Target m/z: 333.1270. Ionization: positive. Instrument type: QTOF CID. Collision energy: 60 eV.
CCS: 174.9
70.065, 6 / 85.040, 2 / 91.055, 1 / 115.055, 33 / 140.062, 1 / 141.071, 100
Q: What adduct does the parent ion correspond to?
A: [M+H]+
Q: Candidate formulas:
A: C17H20N2O3S (+0.8 ppm), C13H23ClF2O5 (-1.5 ppm), C14H18F6O2 (-4.1 ppm), C9H21FN4O6S (+9.5 ppm); 71 CHNOPSFCl formulas within 10 ppm
Q: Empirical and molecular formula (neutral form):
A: C17H20N2O3S
Q: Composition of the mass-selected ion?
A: C17H21N2O3S+
Q: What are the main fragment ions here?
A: 141.071 C11H9+; 70.065 C4H8N+
Q: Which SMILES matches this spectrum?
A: CS(=O)(=O)NC1CCN(C(=O)Cc2cccc3ccccc23)C1
